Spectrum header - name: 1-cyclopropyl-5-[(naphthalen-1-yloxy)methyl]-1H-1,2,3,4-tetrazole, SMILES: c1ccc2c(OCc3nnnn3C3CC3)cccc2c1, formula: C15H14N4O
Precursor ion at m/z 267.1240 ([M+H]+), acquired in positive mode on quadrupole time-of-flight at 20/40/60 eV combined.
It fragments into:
strong (>30%): 157.0656 [C11H9O+] 144.0577 127.0548 [C10H7+] 129.0700 [C10H9+] 128.0622 [C10H8+]
medium (5-30%): 115.0545 [C9H7+] 116.0618 [C9H8+] 224.1078 124.0751 267.1248 [C15H15N4O+]
weak (<5%): 184.0760 77.0386 [C6H5+]
Collision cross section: 159.9
